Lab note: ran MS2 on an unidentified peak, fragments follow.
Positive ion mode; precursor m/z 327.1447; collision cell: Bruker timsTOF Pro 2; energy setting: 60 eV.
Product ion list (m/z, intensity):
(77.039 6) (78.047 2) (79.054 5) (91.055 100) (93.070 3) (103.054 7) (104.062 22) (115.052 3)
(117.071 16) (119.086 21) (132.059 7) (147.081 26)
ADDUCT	[M+H]+
FORMULA	C17H18N4O3
SMILES	CC(C)c1ccc(C(=O)NCCn2cc(C#N)c(=O)[nH]c2=O)cc1
